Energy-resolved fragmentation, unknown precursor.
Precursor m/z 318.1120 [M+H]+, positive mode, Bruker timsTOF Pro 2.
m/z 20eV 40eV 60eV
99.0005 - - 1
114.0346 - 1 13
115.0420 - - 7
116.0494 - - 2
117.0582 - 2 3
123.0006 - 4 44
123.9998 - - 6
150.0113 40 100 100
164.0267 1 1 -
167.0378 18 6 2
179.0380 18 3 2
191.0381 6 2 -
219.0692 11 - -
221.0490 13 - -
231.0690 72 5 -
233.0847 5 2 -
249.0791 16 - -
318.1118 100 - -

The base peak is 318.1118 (C15H17ClN5O+) when the collision energy is low and 150.0113 (C8H5ClN+) when it is high.
Question: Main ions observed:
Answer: 249.0791 C13H14ClN2O+, 231.0690 C13H12ClN2+, 221.0490 C11H10ClN2O+, 219.0692 C12H12ClN2+, 179.0380 C9H8ClN2+, 167.0378 C8H8ClN2+, 150.0113 C8H5ClN+, 123.0006 C7H4Cl+
Question: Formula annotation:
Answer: C15H16ClN5O
Question: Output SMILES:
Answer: N#Cc1cc(Cl)ccc1CN1CCC(O)(Cn2ccnn2)C1
